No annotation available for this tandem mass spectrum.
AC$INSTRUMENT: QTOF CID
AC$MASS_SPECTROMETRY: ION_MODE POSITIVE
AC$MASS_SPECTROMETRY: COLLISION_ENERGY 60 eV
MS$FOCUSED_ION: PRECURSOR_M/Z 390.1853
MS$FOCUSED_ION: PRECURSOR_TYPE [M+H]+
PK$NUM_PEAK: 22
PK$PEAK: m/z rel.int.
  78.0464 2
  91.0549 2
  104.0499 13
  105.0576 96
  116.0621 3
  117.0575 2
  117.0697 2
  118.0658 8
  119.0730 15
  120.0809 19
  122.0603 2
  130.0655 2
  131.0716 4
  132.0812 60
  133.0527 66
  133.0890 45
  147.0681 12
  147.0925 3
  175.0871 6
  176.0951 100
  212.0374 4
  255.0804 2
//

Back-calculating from [M+H]+, 390.1853 - 1.0073 yields a neutral mass of 389.1780 Da.
88 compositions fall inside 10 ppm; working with C20H27N3O3S (+1.8 ppm; RDBE 9).
Main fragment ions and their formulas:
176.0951 C10H12N2O+, loss of C10H16NO2S
133.0890 C9H11N+, loss of C11H17N2O3S
133.0527 C8H7NO+, loss of C12H21N2O2S
132.0812 C9H10N+, loss of C11H18N2O3S
105.0576 C7H7N+, loss of C13H21N2O3S
Fragments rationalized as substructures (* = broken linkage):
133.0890 *N(CC)c1ccccc1C
132.0812 *N(CC)c1ccccc1C
Match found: C20H27N3O3S / CCN(CCNC(=O)c1ccc(C)c(NS(C)(=O)=O)c1)c1ccccc1C
